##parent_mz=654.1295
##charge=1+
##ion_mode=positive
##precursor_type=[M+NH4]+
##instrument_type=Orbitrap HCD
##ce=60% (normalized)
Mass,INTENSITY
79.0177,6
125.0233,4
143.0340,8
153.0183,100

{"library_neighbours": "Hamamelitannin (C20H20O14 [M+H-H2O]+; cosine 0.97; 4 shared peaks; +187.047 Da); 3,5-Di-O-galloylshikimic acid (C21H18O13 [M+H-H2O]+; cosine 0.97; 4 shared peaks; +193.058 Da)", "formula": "C27H24O18", "fragments": "153.0183 C7H5O4+; 143.0340 C6H7O4+; 125.0233 C6H5O3+; 79.0177 C5H3O+", "np_class": "Shikimates and Phenylpropanoids > Phenolic acids (C6-C1)", "smiles": "O=C(OCC1OC(OC(=O)c2cc(O)c(O)c(O)c2)C(OC(=O)c2cc(O)c(O)c(O)c2)C(O)C1O)c1cc(O)c(O)c(O)c1", "name": "1,2,6-Trigalloylglucose"}
